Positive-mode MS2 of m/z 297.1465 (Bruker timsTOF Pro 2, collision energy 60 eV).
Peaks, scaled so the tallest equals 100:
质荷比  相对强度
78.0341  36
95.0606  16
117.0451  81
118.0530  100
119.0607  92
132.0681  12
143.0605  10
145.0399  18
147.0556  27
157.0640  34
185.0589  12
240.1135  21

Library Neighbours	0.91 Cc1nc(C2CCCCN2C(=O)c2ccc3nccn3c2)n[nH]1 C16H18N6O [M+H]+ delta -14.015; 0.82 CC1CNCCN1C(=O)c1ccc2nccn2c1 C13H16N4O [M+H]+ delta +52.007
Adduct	[M+H]+
Neutral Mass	296.1386
Formula	C15H16N6O
Fragments	147.0556 C8H7N2O+; 145.0399 C8H5N2O+; 119.0607 C7H7N2+; 118.0530 C7H6N2+; 117.0451 C7H5N2+; 95.0606 C5H7N2+; 78.0341 C5H4N+
Rdbe	11
Groups	amide, pyridine, piperidine, imidazole
Smiles	[nH]1cnc(C2CCCCN2C(=O)c2ccc3nccn3c2)n1
